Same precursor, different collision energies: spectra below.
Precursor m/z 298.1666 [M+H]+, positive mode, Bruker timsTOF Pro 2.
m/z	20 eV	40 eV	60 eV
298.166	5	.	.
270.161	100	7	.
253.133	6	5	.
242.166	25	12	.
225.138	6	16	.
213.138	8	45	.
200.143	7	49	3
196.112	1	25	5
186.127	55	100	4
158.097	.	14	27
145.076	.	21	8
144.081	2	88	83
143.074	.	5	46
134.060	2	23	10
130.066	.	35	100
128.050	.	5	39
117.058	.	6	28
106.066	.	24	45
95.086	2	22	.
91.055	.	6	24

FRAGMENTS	200.143 C14H18N+; 196.112 C14H14N+; 186.127 C13H16N+; 158.097 C11H12N+; 144.081 C10H10N+; 143.074 C10H9N+; 134.060 C8H8NO+; 130.066 C9H8N+
FORMULA	C16H19N5O
SMILES	CC12CCCCC1N(C(=O)Cn1cnnn1)c1ccccc12
